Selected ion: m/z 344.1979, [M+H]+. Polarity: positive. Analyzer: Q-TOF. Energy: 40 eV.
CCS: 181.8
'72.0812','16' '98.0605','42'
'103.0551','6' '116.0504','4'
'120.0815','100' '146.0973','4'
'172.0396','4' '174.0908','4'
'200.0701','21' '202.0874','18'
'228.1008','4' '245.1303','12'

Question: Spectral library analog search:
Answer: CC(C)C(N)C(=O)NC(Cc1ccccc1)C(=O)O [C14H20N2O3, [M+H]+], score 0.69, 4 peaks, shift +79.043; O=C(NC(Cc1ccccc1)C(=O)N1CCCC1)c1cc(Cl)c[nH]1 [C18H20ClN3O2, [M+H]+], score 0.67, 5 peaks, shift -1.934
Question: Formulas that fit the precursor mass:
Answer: C19H25N3O3 (+3.0 ppm), C16H29ClF3NO (+4.8 ppm), C14H23F2N7O (-7.6 ppm), C13H30ClN3O5 (+9.4 ppm); 39 CHNOPSFCl formulas within 10 ppm
Question: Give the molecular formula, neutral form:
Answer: C19H25N3O3
Question: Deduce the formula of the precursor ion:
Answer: C19H26N3O3+
Question: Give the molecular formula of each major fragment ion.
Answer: 202.0874 C12H12NO2+; 200.0701 C12H10NO2+; 120.0815 C8H10N+; 98.0605 C5H8NO+; 72.0812 C4H10N+
Question: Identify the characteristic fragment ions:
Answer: 120.0815 = phenylalanine immonium
Question: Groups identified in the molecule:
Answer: amide, lactam, benzene ring, pyrrolidine
Question: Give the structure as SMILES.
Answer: c1(CC(NC(=O)C2CC(=O)N(C)C2)C(=O)N2CCCC2)ccccc1
